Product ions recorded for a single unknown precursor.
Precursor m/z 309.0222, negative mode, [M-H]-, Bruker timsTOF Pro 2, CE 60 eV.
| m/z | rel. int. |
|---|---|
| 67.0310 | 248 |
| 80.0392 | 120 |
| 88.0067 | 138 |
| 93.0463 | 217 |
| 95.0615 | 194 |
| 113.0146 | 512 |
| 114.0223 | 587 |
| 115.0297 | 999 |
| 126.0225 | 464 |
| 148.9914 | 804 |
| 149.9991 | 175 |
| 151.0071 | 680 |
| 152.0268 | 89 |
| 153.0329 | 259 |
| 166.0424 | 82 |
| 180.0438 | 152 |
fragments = 149.9991 C7H3ClN2-, 115.0297 C7H3N2-, 114.0223 C7H2N2-, 113.0146 C7HN2-, 95.0615 C5H7N2-, 93.0463 C5H5N2-, 67.0310 C3H3N2-
formula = C12H11ClN4O2S
rdbe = 9
groups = aniline nitrogen, nitrile, sulfonamide, benzene ring, pyrazole, aryl chloride
smiles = CCn1cc(S(=O)(=O)Nc2cc(Cl)ccc2C#N)cn1
